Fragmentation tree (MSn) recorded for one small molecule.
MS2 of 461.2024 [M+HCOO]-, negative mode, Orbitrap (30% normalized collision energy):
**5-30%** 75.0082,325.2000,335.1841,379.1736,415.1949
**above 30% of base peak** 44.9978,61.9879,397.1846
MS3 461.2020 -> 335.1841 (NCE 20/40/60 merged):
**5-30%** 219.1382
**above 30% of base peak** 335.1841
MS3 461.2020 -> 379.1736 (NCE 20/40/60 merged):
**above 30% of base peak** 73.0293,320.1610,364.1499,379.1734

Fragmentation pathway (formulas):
C21H33O11- -(C2H6O6)-> C19H27O5-
C21H33O11- -(CH6O4)-> C20H27O7-
{"formula": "C20H32O9", "class": "Terpene lactones", "smiles": "CC1C(O)C(O)C2C3(C)C(O)C(O)CC(C)(O)C3CC3OC(=O)C(O)C1(O)C32C"}
